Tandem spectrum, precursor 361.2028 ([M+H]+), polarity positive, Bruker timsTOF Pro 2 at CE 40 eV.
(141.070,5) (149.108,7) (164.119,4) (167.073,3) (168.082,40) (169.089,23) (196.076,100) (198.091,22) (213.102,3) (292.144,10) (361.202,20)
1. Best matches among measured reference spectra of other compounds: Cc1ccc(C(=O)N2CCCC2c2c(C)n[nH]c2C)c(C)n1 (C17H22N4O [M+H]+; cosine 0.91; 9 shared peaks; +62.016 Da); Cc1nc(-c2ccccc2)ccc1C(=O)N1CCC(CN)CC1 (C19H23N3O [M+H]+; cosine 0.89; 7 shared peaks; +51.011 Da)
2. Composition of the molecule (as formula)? C22H24N4O
3. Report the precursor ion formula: C22H25N4O+
4. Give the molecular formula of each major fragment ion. 198.091 C13H12NO+; 196.076 C13H10NO+; 169.089 C12H11N+; 168.082 C12H10N+; 149.108 C9H13N2+
5. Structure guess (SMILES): Cc1nc(-c2ccccc2)ccc1C(=O)N1CCCC1c1c(C)n[nH]c1C
6. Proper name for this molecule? 3-[2-(3,5-dimethyl-1H-pyrazol-4-yl)pyrrolidine-1-carbonyl]-2-methyl-6-phenylpyridine
